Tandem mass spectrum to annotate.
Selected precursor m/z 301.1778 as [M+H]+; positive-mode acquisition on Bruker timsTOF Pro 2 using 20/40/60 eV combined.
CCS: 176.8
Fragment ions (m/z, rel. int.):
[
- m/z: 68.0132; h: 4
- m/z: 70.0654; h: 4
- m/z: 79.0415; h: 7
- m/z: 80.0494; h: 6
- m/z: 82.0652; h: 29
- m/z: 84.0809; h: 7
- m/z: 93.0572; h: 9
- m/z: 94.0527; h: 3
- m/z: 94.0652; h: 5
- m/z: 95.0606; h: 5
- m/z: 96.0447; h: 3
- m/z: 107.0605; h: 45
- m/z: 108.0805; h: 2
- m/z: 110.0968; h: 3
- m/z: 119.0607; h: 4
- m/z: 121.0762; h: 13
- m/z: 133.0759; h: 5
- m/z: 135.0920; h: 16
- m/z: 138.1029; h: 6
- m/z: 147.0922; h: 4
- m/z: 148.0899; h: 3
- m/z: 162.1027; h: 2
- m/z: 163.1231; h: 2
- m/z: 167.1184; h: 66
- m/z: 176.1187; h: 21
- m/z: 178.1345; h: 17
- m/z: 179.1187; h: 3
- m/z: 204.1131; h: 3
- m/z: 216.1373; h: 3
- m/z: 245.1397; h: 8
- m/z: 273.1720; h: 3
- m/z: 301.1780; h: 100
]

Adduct [M+H]+ -> M = 301.1778 - 1.0073 = 300.1705 Da
Only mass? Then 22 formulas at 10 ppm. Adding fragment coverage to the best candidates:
C12H21FN6O2 -1.6 ppm, 96%
C15H20N6O +2.2 ppm, 99%
C13H25N4O2P -3.3 ppm, 95%
Note: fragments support C15H20N6O best. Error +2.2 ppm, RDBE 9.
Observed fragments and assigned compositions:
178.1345 C10H16N3+, loss of C5H5N3O
176.1187 C10H14N3+, loss of C5H7N3O
135.0920 C8H11N2+, loss of C7H10N4O
121.0762 C7H9N2+, loss of C8H12N4O
107.0605 C6H7N2+, loss of C9H14N4O
93.0572 C6H7N+, loss of C9H14N5O
82.0652 C5H8N+, loss of C10H13N5O
Annotated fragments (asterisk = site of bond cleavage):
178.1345 *N1CCN(c2ccncc2)CC1C
176.1187 *N1CCN(c2ccncc2)CC1C
Taken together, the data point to CCn1cc(C(=O)N2CCN(c3ccncc3)CC2C)nn1 (C15H20N6O).
